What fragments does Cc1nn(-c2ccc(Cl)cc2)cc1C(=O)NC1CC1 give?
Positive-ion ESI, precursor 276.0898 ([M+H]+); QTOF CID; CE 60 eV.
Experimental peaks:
155.061: 21 C10H7N2+; 150.011: 32; 138.011: 31; 123.000: 51; 111.000: 100 C6H4Cl+; 75.024: 26 C6H3+
